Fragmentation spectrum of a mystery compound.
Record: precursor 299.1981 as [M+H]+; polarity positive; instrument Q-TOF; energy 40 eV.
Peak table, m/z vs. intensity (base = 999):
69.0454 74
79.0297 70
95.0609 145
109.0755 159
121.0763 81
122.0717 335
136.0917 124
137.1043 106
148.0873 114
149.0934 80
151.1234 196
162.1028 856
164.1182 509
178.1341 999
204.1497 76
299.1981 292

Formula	C16H22N6
Smiles	C1CN(c2cnccn2)C(C)CN1c1ccnc(C(C)C)n1
